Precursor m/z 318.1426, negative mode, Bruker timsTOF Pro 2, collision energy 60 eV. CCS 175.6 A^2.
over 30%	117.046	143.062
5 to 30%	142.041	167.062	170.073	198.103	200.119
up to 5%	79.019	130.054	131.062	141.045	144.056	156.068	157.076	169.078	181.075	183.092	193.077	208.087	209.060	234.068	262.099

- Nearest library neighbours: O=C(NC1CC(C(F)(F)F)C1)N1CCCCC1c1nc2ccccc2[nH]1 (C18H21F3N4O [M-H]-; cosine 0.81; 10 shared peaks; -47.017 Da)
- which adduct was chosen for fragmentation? [M-H]-
- What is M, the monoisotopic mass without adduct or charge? 319.1496
- From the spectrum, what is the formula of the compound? C17H19F2N3O
- Propose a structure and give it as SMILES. CC1C(C(=O)N2CCCCC2c2nc3ccccc3[nH]2)C1(F)F
- Name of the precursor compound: rac-2-{1-[(1R,3S)-2,2-difluoro-3-methylcyclopropanecarbonyl]piperidin-2-yl}-1H-1,3-benzodiazole
